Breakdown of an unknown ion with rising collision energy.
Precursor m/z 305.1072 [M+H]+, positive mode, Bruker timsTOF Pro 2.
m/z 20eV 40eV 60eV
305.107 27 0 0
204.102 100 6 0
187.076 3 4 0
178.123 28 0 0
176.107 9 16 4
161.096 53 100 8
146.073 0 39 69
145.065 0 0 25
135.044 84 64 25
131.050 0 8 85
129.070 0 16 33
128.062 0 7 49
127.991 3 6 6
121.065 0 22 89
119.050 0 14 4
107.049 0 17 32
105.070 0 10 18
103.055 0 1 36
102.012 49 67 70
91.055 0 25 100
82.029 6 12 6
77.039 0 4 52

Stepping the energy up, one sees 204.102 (C12H14NO2+) lose its lead to 91.055 (C7H7+).
Q: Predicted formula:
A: C14H16N4O2S
Q: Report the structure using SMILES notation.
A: COc1cccc(C2CCCN2C(=O)Nc2nncs2)c1
